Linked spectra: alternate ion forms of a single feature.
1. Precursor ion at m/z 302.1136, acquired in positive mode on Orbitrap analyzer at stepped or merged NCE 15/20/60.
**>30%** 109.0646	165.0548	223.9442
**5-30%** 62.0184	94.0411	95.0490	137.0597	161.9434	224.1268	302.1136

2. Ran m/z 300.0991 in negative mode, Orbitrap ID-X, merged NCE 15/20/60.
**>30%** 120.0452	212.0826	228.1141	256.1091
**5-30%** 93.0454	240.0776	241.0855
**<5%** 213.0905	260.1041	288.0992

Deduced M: 301.1063 from 302.1136 as [M+H]+; 301.1064 from 300.0991 as [M-H]-.
Formula: C15H15N3O4
Fragments: from the [M-H]- precursor, 256.1091 C14H14N3O2-, 240.0776 C13H10N3O2-, 228.1141 C13H14N3O-, 212.0826 C12H10N3O-, 120.0452 C7H6NO-
Smiles: COc1ccc(C(NC(=O)c2cc(C)ncn2)C(=O)O)cc1
